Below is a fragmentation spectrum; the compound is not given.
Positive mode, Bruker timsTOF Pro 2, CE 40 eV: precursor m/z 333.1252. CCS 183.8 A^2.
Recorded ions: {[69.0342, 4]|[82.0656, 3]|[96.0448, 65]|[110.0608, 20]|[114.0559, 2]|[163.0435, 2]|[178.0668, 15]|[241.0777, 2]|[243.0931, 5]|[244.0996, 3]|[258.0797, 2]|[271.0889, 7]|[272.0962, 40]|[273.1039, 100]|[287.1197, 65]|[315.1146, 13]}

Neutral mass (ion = [M+H]+): 333.1252 - 1.0073 = 332.1179 Da.
Mass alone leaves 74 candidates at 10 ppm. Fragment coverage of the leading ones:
C10H17FN8O2S 0.0 ppm, 100%
C11H21N6O2PS -1.5 ppm, 100%
C17H17FN2O4 +2.1 ppm, 100%
C20H16N2O3 +5.5 ppm, 100%
No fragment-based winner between C17H17FN2O4 and C20H16N2O3; C17H17FN2O4 is assigned (+2.1 ppm, RDBE 10).
Fragment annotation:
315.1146 C17H16FN2O3+, loss of water (H2O)
287.1197 C16H16FN2O2+, loss of formic acid (or H2O + CO) (CH2O2)
273.1039 C15H14FN2O2+, loss of acetic acid (C2H4O2)
272.0962 C15H13FN2O2+, loss of C2H5O2
271.0889 C15H12FN2O2+, loss of C2H6O2
243.0931 C14H12FN2O+, loss of C3H6O3
The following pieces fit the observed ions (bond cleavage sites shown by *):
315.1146 *C(=O)CCc1c(C)nc(C=Cc2ccc(OC)c(F)c2)[nH]c1=O
287.1197 *CCc1c(C)nc(C=Cc2ccc(OC)c(F)c2)[nH]c1=O
273.1039 *Cc1c(C)nc(C=Cc2ccc(OC)c(F)c2)[nH]c1=O
272.0962 *Cc1c(C)nc(C=Cc2ccc(OC)c(F)c2)[nH]c1=O
The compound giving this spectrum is 3-{2-[2-(3-fluoro-4-methoxyphenyl)ethenyl]-4-methyl-6-oxo-1,6-dihydropyrimidin-5-yl}propanoic acid, C17H17FN2O4, SMILES COc1ccc(C=Cc2nc(C)c(CCC(=O)O)c(=O)[nH]2)cc1F.
